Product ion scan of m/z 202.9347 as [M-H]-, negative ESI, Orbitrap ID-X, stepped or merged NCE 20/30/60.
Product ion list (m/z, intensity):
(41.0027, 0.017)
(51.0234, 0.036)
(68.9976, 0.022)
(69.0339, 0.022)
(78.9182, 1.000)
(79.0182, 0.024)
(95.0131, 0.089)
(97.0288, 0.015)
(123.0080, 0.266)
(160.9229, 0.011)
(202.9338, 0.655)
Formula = C6H5BrO3
Smiles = c1(O)cc(O)cc(O)c1Br
Name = 2-bromobenzene-1,3,5-triol
